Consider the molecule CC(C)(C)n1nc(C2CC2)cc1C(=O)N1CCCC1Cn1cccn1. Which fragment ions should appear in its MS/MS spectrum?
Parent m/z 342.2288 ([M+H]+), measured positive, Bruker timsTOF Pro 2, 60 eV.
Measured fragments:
77.039 → 20,
84.081 → 16 C5H10N+,
135.056 → 100 C7H7N2O+,
218.129 → 20 C12H16N3O+
